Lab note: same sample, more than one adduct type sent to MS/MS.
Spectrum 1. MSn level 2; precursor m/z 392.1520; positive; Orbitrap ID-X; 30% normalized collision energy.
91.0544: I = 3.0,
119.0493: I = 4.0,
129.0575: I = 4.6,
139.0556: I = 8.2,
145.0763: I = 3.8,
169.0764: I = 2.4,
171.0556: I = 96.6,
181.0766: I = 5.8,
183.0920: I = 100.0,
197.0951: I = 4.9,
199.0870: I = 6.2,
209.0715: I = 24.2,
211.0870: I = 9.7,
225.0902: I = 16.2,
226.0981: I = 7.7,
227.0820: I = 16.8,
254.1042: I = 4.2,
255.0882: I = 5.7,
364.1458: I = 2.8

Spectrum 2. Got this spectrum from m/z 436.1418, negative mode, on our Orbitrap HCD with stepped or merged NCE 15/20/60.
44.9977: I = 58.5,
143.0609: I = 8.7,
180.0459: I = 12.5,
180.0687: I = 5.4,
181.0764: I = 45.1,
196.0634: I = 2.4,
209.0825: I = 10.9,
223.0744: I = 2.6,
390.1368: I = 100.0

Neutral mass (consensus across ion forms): 391.1447 from 392.1520 as [M+H]+, 391.1436 from 436.1418 as [M+HCOO]-
Formula: C21H18FN5O2
Fragments: from the [M+HCOO]- precursor, 390.1368 C21H17FN5O2-
Smiles: Cc1c(C(=O)NC(CO)c2ccc(F)cc2)nnn1-c1cccc2cnccc12
